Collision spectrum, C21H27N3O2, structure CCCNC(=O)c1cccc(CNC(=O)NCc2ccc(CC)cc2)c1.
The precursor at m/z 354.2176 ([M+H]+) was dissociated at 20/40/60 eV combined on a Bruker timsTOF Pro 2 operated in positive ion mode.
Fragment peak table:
strong (>30%): 119.086
medium (5-30%): 91.055 104.063 117.070 219.114
weak (<5%): 103.055 160.040 177.066 236.140
CCS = 189.8
